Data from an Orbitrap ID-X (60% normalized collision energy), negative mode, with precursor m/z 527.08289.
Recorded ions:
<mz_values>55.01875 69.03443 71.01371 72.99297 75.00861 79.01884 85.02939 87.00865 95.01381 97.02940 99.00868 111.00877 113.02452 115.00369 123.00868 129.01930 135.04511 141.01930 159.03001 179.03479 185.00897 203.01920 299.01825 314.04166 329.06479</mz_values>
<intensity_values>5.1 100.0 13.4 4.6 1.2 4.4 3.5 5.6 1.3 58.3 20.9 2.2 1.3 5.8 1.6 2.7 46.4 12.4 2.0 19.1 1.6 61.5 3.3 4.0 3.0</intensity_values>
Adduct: [M-H]-
Formula: C25H20O13
Smiles: O=C(C=Cc1ccc(O)c(O)c1)OC1C=C(C(=O)O)OC(C(=O)O)C1OC(=O)C=Cc1ccc(O)c(O)c1
Name: (2S,3R,4R)-3,4-bis[[(E)-3-(3,4-dihydroxyphenyl)prop-2-enoyl]oxy]-3,4-dihydro-2H-pyran-2,6-dicarboxylic acid
